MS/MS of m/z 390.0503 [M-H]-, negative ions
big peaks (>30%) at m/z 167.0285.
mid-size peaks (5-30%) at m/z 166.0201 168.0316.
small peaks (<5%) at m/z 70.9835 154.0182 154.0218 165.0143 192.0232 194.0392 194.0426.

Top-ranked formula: C16H14FN5O2S2
Anyone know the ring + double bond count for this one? 12
2D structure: Cc1nc(SCc2nnc(C(=O)Nc3ccc(F)cc3)s2)nc(O)c1C
Instrument: Bruker timsTOF Pro 2
Which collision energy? 60 eV
Collision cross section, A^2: 191.6
